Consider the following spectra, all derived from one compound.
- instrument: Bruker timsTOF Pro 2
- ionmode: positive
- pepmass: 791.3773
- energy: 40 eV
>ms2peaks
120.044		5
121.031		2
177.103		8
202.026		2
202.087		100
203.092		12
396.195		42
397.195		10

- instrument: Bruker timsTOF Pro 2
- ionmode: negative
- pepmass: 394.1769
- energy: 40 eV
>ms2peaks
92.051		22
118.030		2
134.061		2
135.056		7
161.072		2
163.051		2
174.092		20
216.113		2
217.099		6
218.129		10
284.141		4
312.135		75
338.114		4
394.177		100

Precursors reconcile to 395.1850 from 791.3773 as [2M+H]+, 395.1842 from 394.1769 as [M-H]-.
FORMULA	C22H25N3O4
FRAGMENTS	from the [2M+H]+ precursor, 202.087 C12H12NO2+; 177.103 C10H13N2O+; 120.044 C7H6NO+
SMILES	CC1CC1C(=O)Nc1ccc(C(=O)NC2CCN(C(=O)c3ccco3)CC2)cc1
